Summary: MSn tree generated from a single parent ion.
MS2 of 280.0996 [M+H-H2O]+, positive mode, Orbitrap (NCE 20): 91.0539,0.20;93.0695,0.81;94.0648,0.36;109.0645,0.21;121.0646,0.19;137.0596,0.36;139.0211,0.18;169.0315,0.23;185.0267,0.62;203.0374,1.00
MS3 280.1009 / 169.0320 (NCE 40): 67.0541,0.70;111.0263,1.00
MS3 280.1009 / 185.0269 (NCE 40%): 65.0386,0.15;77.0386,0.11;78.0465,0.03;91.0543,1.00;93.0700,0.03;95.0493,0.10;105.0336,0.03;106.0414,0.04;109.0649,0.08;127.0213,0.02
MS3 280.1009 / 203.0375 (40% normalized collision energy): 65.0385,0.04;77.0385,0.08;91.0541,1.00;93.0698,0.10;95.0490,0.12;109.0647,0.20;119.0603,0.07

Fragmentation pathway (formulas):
C14H18NO3S+, minus C6H9NO gives C8H9O2S+
C14H18NO3S+, minus C6H9N gives C8H9O3S+
formula: C14H19NO4S
smiles: C1(O)(C2CC2)CN(S(=O)(=O)c2cc(C)ccc2OC)C1
